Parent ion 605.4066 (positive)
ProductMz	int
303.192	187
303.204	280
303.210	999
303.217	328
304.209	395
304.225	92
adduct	[2M+H]+
formula	C18H26N2O2
instrument	Bruker timsTOF Pro 2
collision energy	20 eV
ccs	264.1
